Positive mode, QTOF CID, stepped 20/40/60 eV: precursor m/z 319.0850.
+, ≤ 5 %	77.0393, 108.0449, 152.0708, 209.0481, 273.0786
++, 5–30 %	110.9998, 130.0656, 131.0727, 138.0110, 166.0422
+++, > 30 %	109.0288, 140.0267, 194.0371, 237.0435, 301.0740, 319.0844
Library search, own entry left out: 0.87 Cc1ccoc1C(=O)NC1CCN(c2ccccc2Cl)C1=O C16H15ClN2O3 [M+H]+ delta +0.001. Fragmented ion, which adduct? [M+H]+. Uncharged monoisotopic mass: 318.0771. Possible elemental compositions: C16H15ClN2O3 (+1.9 ppm), C11H24Cl2N2S2 (+6.1 ppm), C9H18O12 (-6.6 ppm), C11H21ClF2N2S2 (-8.0 ppm); 75 CHNOPSFCl formulas within 10 ppm. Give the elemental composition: C16H15ClN2O3. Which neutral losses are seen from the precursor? H2O (water) to 301.0740. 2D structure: Cc1ccc(C(=O)NC2CCN(c3ccccc3Cl)C2=O)o1.
